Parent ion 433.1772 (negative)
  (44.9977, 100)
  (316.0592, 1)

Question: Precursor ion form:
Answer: [M+HCOO]-
Question: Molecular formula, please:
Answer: C24H24N2O3
Question: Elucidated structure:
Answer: Cc1ccc(OCC(O)Cn2c(COc3ccccc3)nc3ccccc32)cc1
Question: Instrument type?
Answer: Orbitrap ID-X
Question: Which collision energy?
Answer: stepped or merged NCE 15/20/60
